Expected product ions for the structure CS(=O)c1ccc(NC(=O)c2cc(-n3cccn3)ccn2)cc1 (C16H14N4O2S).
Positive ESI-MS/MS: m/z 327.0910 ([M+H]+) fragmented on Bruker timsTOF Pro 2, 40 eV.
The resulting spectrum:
big peaks (above 30% of base peak):
144.0560
mid-size peaks (5-30%):
139.0451 140.0218 162.0666 172.0511 294.0575
small peaks (below 5%):
76.0188 118.0527 124.0220 246.0904 267.0709 310.0885 312.0680
